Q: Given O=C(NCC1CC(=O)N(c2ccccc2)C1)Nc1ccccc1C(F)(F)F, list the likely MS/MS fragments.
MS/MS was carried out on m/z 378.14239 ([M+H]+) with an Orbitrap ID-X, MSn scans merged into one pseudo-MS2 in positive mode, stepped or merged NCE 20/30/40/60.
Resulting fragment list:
378.14262 10
318.12366 16
217.09723 100
191.11775 21
174.09128 10
162.05241 10
146.09622 8
142.04618 52
130.03985 9
122.03992 10
106.06496 25
98.05984 11
96.04424 10
77.03845 9
75.02283 8
68.04934 8
66.01487 8
55.05413 20
55.01776 16
51.02289 10
